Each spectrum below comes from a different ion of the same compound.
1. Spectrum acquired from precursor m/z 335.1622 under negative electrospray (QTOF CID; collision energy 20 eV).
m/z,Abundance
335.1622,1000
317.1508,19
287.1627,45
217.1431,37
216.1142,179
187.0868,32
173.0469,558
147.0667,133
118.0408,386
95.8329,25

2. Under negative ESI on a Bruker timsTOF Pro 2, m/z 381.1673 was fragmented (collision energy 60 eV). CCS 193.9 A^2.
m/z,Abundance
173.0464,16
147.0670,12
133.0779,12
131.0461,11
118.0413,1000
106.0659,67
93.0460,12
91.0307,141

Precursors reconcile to 336.1695 from 335.1622 as [M-H]-; 336.1691 from 381.1673 as [M+HCOO]-.
{"formula": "C18H20N6O", "fragments": "from the [M+HCOO]- precursor, 118.0413 C6H4N3-, 106.0659 C7H8N-, 91.0307 C5H3N2-", "smiles": "O=C(NCc1nnc2ccccn12)NC1CCN(c2ccccc2)C1", "name": "1-(1-phenylpyrrolidin-3-yl)-3-({[1,2,4]triazolo[4,3-a]pyridin-3-yl}methyl)urea"}
